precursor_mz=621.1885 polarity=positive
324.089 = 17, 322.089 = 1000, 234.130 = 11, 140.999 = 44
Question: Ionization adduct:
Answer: [2M+Na]+
Question: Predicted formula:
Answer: C14H18FNO3S
Question: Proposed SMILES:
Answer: CCCN(C(=O)c1ccccc1F)C1CCS(=O)(=O)C1
Question: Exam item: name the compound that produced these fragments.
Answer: N-(1,1-dioxo-1lambda6-thiolan-3-yl)-2-fluoro-N-propylbenzamide
Question: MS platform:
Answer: Bruker timsTOF Pro 2
Question: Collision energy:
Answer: 60 eV
Question: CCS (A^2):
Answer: 234.6
